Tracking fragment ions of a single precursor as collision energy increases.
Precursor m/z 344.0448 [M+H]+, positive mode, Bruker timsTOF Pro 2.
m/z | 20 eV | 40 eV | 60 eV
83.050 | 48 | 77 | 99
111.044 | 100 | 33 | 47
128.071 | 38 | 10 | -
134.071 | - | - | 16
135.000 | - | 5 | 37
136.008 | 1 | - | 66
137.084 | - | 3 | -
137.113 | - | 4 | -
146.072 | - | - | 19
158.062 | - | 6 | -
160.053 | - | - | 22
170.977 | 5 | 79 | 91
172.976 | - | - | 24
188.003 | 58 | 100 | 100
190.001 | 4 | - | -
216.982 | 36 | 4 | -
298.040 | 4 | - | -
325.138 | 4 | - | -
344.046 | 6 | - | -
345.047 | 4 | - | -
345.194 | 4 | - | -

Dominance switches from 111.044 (C6H7O2+) to 188.003 (C8H8Cl2N+) across the collision energy range.
{"fragments": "216.982 C9H7Cl2O2+, 188.003 C8H8Cl2N+, 170.977 C8H5Cl2+, 136.008 C8H5Cl+, 135.000 C8H4Cl+, 128.071 C6H10NO2+, 111.044 C6H7O2+, 83.050 C5H7O+", "formula": "C15H15Cl2NO4", "smiles": "CC(NC(=O)C1C2COCC21)(C(=O)O)c1ccc(Cl)c(Cl)c1"}
